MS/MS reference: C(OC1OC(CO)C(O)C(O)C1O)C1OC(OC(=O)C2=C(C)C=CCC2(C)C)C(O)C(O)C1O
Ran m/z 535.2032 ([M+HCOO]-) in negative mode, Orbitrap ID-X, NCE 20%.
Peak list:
strong (>30%): 165.0918 323.0966
medium (5-30%): 89.0242 119.0348 125.0243 179.0558 221.0657 489.1954
weak (<5%): 101.0240 113.0241 143.0349 161.0453
